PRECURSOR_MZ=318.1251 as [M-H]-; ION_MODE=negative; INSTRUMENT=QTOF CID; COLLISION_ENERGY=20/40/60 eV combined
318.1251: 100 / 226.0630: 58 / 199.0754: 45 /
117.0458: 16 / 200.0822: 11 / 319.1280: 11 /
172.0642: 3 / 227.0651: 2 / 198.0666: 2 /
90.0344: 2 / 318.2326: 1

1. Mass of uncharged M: 319.1321
2. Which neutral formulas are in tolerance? C19H17N3O2 (+0.9 ppm), C16H18FN3O3 (-2.6 ppm), C15H13N9 (+9.4 ppm); 44 CHNOPSFCl formulas within 10 ppm
3. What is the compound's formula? C19H17N3O2
4. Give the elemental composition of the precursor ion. C19H16N3O2-
5. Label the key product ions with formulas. 226.0630 C12H8N3O2-; 172.0642 C10H8N2O-
6. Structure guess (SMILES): c1(CC(=O)Nc2ccc(-c3nc(C)cc(=O)[nH]3)cc2)ccccc1
7. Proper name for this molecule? N-[4-(4-methyl-6-oxo-1,6-dihydropyrimidin-2-yl)phenyl]-2-phenylacetamide
